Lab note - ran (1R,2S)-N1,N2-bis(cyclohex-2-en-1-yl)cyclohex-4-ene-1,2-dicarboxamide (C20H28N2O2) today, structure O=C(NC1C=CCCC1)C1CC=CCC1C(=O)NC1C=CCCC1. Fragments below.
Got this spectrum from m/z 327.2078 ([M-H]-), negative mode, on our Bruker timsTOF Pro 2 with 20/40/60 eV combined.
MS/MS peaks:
strong (>30%): 327.2082 [C20H27N2O2-] 230.1186 [C14H16NO2-]
medium (5-30%): 204.1395 [C13H18NO-] 149.0485 [C8H7NO2-] 124.0773 [C7H10NO-]
weak (<5%): 150.0564 [C8H8NO2-] 148.0399 [C8H6NO2-]
